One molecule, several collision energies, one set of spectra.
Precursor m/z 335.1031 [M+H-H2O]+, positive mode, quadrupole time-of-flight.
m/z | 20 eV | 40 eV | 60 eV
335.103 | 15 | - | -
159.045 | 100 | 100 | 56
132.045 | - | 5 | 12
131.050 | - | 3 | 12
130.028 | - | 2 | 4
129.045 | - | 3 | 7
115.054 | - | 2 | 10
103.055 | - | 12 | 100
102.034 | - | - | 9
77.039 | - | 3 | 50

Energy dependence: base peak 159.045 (C10H7O2+) at low CE -> 103.055 (C8H7+) at high CE.
1. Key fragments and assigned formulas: 159.045 C10H7O2+, 132.045 C8H6NO+, 131.050 C9H7O+, 115.054 C9H7+, 103.055 C8H7+, 77.039 C6H5+
2. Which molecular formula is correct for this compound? C19H16N2O5
3. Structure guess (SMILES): Cc1c(C(=O)OCC(=O)Nc2ccccc2C(N)=O)oc2ccccc12
